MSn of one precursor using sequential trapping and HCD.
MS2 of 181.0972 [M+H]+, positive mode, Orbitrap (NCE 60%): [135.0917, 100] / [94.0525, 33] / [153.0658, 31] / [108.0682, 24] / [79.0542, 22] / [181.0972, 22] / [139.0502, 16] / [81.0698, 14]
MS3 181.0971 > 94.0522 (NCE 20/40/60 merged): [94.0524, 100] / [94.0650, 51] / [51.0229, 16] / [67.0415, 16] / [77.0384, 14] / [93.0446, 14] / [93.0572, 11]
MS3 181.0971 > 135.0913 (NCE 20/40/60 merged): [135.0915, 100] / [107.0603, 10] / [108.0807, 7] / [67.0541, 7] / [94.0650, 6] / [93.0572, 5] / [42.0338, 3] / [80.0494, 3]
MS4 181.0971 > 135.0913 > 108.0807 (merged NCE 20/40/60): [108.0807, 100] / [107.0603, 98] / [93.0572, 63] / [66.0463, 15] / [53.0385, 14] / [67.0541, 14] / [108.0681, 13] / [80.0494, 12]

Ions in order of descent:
C9H13N2O2+ -(C4H7O2)-> C5H6N2+
C9H13N2O2+ -(CH2O2)-> C8H11N2+ -(CHN)-> C7H10N+
Question: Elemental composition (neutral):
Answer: C9H12N2O2
Question: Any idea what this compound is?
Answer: 2-(4,5,6,7-tetrahydro-1H-1,3-benzodiazol-1-yl)acetic acid
Question: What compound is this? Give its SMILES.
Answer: C1CCc2[nH]c[n+](CC(=O)[O-])c2C1
